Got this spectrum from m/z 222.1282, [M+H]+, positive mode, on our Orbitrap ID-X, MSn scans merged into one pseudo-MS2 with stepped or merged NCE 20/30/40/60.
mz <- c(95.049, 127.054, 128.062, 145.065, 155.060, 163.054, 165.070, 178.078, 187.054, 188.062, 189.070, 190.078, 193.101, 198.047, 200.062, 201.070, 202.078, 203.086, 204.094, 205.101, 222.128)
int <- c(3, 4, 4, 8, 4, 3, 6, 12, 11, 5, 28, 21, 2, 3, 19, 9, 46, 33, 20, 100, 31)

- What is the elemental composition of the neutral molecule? C16H15N
- Enter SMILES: CC12NC(Cc3ccccc31)c1ccccc12
